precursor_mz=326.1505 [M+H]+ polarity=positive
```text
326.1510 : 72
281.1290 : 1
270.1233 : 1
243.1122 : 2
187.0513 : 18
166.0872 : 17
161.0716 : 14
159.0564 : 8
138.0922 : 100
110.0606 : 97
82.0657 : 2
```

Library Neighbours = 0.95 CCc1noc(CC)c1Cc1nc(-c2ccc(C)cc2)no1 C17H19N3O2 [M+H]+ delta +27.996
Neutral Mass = 325.1426
Formula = C18H19N3O3
Fragments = 187.0513 C10H7N2O2+; 161.0716 C9H9N2O+; 159.0564 C9H7N2O+; 138.0922 C8H12NO+; 110.0606 C6H8NO+
Rdbe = 11
Smiles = CCc1noc(CC)c1Cc1nc(-c2ccc3c(c2)CCO3)no1
Instrument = Bruker timsTOF Pro 2
Collision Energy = 20 eV
Ccs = 186.0
